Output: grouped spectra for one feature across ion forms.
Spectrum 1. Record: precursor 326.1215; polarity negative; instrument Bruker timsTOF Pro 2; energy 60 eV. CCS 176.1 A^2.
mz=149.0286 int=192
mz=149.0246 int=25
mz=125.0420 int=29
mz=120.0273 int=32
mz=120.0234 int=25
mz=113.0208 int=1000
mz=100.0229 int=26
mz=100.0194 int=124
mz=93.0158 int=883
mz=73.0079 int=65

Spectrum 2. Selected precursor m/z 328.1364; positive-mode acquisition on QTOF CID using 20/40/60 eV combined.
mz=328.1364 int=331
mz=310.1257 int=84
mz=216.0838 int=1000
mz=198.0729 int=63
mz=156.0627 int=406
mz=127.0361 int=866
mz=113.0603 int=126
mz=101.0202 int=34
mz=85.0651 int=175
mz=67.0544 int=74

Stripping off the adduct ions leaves 327.1288 from 326.1215 as [M-H]-, 327.1291 from 328.1364 as [M+H]+.
FORMULA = C16H19F2NO4
FRAGMENTS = from the [M-H]- precursor, 149.0286 C8H4FNO-, 113.0208 C6H3F2-, 73.0079 C6H-
SMILES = O=C(O)CCN(Cc1cccc(F)c1F)C(=O)C1CCCOC1
NAME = 3-{N-[(2,3-difluorophenyl)methyl]-1-(oxan-3-yl)formamido}propanoic acid
